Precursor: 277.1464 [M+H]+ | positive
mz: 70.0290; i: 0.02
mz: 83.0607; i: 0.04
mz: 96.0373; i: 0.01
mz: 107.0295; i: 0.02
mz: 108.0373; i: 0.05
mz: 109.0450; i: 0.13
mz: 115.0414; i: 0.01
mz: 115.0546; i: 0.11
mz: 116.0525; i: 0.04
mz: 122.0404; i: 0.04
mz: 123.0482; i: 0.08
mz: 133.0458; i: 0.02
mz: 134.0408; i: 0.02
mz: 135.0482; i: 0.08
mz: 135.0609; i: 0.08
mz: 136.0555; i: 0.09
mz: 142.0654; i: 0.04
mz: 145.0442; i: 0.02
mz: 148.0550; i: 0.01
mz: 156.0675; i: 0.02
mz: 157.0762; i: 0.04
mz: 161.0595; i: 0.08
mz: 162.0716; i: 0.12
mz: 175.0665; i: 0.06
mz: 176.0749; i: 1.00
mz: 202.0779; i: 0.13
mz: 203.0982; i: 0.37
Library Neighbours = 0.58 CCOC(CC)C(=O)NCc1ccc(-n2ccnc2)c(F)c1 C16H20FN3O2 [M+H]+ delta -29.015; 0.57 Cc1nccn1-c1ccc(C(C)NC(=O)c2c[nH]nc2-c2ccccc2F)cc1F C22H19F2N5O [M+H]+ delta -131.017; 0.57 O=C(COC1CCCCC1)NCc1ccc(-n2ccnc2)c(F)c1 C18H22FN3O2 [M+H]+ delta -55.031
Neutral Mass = 276.1386
Formula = C14H17FN4O
Fragments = 203.0982 C12H12FN2+, 202.0779 C11H9FN3+, 176.0749 C10H9FN2+, 136.0555 C8H7FN+, 109.0450 C7H6F+
Groups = urea, benzene ring, imidazole, aryl fluoride
Smiles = c1cn(-c2ccc(C(C)NC(=O)NC)cc2F)c(C)n1
Instrument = Bruker timsTOF Pro 2
Collision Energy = 60 eV
Ccs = 167.9
